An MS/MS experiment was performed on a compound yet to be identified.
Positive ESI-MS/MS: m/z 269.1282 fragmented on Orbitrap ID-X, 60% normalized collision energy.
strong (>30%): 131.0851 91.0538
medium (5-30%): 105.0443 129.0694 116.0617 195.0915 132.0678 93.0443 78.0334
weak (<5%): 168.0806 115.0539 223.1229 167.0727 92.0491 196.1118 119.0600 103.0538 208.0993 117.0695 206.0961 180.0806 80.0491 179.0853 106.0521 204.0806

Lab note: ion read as [M+H]+, so M = 269.1282 - 1.0073 = 268.1209 Da.
Got 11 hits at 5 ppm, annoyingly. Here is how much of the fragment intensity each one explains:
C16H16N2O2 -0.9 ppm, 99%
C11H17ClN6 +2.2 ppm, 88%
C9H13FN8O +4.8 ppm, 97%
m/z 223.1229 fits C16H16N2O2 (as C15H15N2+) and rules out C9H13FN8O.
Going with C16H16N2O2 here - most fragments fit it, -0.9 ppm off, RDBE 10.
Diagnostic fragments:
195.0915 C13H11N2+, loss of C3H6O2
132.0678 C8H8N2+, loss of C8H9O2
131.0851 C10H11+, loss of C6H6N2O2
129.0694 C10H9+, loss of C6H8N2O2
116.0617 C9H8+, loss of C7H9N2O2
105.0443 C6H5N2+, loss of C10H12O2
91.0538 C7H7+, loss of C9H10N2O2; benzyl/tropylium
Cleavage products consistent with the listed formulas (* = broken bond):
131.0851 *CCC(C*)c1ccccc1
129.0694 *CCC(C*)c1ccccc1
91.0538 *C(*)c1ccccc1
Taken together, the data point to C1C(c2ccccc2)CCN1c1cccc(C(=O)O)n1 (C16H16N2O2).
